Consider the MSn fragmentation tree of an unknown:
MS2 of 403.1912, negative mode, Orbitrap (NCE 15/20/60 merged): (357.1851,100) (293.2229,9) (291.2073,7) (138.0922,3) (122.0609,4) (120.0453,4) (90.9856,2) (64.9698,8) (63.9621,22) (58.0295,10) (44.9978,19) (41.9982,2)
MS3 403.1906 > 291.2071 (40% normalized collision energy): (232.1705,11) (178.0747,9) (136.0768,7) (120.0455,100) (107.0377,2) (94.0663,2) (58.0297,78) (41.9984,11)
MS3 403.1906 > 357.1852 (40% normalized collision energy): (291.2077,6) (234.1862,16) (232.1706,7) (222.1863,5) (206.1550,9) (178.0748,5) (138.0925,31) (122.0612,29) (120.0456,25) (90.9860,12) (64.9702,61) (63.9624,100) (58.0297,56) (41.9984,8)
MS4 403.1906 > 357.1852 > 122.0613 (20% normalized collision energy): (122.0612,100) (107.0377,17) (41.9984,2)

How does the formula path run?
C18H31N2O6S- -(CH4O4S)-> C17H27N2O2-
C18H31N2O6S- -(CH2O2)-> C17H29N2O4S- -(C10H21NO3S)-> C7H8NO-
1. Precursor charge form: [M+HCOO]-
2. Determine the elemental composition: C17H30N2O4S
3. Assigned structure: CC(=O)N1CC2(C1)C(C(=O)NC(C)(C)CC(C)(C)C)CCS2(=O)=O
